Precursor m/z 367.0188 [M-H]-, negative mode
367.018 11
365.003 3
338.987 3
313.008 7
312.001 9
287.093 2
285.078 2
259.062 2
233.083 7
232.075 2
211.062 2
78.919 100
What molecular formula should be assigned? C17H13BrN4O
Assigned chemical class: Diazanaphthalenes / Benzodiazines
Which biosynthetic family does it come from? Alkaloids; Anthranilic acid alkaloids; Acridone alkaloids
Assigned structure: C=CC(=O)Nc1ccc2ncnc(Nc3cccc(Br)c3)c2c1
What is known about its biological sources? Homo sapiens
Instrument: Orbitrap ID-X
Which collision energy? 45% (normalized)
